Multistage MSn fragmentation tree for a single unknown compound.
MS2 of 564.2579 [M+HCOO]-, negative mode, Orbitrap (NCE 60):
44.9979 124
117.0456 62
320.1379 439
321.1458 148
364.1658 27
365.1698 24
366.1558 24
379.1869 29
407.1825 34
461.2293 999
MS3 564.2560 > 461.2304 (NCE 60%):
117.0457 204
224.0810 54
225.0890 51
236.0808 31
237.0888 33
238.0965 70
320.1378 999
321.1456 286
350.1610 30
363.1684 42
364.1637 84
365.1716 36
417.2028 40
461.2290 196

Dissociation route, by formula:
C28H34N7O6- -(C3H5NO3)-> C25H29N6O3-
Question: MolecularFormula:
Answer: C27H33N7O4
Question: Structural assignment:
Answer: CNC(=O)Nc1ccc(-c2nc(N3CC4CCC(C3)O4)c3cnn(C4CCC5(CC4)OCCO5)c3n2)cc1
